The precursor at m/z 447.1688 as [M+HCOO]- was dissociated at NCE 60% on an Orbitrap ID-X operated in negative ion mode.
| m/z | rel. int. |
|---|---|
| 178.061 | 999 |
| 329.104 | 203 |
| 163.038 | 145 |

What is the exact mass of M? 402.1703. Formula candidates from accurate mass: C20H23FN4O4 (+0.7 ppm), C15H33Cl2N4O2P (-3.0 ppm), C15H32ClFN4OS2 (+3.9 ppm), C21H24F2N4S (+4.0 ppm); 59 CHNOPSFCl formulas within 5 ppm. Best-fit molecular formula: C20H23FN4O4. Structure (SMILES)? COCCCn1c(C(=O)Nc2ccc(C)c(F)c2)cc2c(=O)n(C)c(=O)n(C)c21.
